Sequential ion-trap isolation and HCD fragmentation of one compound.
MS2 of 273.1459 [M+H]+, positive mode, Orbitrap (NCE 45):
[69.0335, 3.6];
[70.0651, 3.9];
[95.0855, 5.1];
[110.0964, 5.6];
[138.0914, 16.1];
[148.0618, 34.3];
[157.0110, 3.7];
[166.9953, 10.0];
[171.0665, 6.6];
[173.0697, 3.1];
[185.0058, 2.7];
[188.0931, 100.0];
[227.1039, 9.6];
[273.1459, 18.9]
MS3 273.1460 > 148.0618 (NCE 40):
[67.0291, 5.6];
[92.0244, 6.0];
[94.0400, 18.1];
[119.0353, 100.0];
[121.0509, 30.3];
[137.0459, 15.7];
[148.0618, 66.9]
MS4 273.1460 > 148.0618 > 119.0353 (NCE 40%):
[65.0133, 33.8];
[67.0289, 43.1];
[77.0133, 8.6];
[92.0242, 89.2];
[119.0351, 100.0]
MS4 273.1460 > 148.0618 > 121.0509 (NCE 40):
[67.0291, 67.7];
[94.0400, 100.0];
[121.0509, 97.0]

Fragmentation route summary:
C13H17N6O+ -(C7H11NO)-> C6H6N5+ -(CH3N)-> C5H3N4+
C13H17N6O+ -(C7H11NO)-> C6H6N5+ -(CHN)-> C5H5N4+
Question: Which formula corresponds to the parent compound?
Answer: C13H16N6O
Question: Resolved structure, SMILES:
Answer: O=C1CCCN1C1CCN(c2ncnc3nc[nH]c23)C1
